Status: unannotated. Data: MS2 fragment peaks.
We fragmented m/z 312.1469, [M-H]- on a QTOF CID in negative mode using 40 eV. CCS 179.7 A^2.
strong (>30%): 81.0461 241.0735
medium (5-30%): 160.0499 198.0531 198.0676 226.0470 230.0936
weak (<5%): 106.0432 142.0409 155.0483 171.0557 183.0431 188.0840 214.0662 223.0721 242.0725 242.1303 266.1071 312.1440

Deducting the [M-H]- adduct from the precursor gives 312.1469 + 1.0073 = 313.1542 Da.
26 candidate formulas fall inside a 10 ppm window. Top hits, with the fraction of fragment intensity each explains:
C16H19N5O2 +1.0 ppm, 95%
C11H20ClN9 +3.7 ppm, 93%
C14H18F3N5 +8.8 ppm, 93%
Tie-break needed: C16H19N5O2 = C11H20ClN9 on fragment coverage. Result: C16H19N5O2 (+1.0 ppm, RDBE 10).
Interpreting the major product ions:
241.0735 C12H9N4O2-, loss of pyrrolidine (C4H9N)
230.0936 C12H12N3O2-, loss of C4H6N2
198.0676 C11H8N3O-, loss of C5H10N2O
160.0499 C8H6N3O-, loss of C8H12N2O
81.0461 C4H5N2-, loss of C12H13N3O2
Spectrum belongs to N-[5-carbamoyl-2-(pyrrolidin-1-yl)phenyl]-4-methyl-1H-pyrazole-3-carboxamide (C16H19N5O2); structure given as Cc1c[nH]nc1C(=O)Nc1cc(C(N)=O)ccc1N1CCCC1.
